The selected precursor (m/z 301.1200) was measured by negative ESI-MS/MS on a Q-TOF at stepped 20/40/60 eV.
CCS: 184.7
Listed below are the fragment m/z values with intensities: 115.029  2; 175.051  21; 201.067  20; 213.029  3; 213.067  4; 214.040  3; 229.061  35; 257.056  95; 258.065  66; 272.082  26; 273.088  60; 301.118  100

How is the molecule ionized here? [M-H]-. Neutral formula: C16H18N2O4. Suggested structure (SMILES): CCOc1ccc(OC)cc1NC(=O)c1ccc(=O)n(C)c1.
